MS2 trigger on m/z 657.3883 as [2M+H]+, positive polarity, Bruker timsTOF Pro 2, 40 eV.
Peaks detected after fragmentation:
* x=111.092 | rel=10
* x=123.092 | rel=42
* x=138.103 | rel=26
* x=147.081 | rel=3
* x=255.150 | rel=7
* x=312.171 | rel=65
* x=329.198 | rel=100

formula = C18H24N4O2
smiles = COc1cccc2c1CCC2(N)C(=O)NCc1c(C)nn(C)c1C
